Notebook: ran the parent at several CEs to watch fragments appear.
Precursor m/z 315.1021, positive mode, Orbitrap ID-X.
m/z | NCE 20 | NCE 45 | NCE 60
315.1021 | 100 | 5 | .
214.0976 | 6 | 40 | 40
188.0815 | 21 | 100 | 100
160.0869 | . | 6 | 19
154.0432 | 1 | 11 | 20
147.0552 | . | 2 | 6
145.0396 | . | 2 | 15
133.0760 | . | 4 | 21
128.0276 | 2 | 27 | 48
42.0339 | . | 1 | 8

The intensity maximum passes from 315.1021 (C14H15N6OS+) at low energy to 188.0815 (C10H10N3O+) at high energy.
1. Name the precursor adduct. [M+H]+
2. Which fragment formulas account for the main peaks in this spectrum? 214.0976 C12H12N3O+; 188.0815 C10H10N3O+; 160.0869 C9H10N3+; 154.0432 C6H8N3S+; 145.0396 C8H5N2O+; 133.0760 C8H9N2+; 128.0276 C4H6N3S+
3. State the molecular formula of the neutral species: C14H14N6OS
4. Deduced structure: c1coc(-c2ccc(N3CCN(c4nncs4)CC3)nn2)c1
